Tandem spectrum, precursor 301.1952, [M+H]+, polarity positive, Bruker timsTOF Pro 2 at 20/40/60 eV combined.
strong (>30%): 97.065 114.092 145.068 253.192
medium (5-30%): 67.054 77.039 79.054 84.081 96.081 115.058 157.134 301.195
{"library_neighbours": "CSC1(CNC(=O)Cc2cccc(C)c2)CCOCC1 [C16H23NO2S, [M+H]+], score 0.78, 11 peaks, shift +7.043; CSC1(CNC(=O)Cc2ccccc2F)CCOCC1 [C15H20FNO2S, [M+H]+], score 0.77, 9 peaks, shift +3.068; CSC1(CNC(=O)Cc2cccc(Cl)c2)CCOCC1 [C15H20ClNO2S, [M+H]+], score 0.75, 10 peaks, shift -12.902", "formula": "C15H28N2O2S", "fragments": "253.192 C14H25N2O2+; 145.068 C7H13OS+; 114.092 C6H12NO+; 97.065 C6H9O+; 96.081 C6H10N+", "neutral_losses": "CH4S (methanethiol) to 253.192", "groups": "urea, thioether", "smiles": "CSC1(CNC(=O)NCC2(C)CCCC2)CCOCC1", "name": "3-[(1-methylcyclopentyl)methyl]-1-{[4-(methylsulfanyl)oxan-4-yl]methyl}urea"}
